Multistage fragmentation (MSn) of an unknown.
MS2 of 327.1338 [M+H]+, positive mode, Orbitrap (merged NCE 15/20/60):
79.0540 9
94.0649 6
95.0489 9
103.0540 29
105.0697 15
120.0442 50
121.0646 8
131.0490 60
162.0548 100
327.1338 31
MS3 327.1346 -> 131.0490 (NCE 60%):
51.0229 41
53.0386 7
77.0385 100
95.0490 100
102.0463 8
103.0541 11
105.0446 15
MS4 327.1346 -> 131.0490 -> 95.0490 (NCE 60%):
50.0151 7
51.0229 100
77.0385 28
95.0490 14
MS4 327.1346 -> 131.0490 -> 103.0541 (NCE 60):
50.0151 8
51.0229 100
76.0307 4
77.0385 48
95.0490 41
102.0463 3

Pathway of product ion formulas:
C18H19N2O4+ -(C9H12N2O3)-> C9H7O+ -(C3)-> C6H7O+
C18H19N2O4+ -(C9H12N2O3)-> C9H7O+ -(CO)-> C8H7+
Formula: C18H18N2O4. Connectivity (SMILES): N(C(C)=O)c1ccc(C(=O)NCCc2ccc(C(=O)O)cc2)cc1.
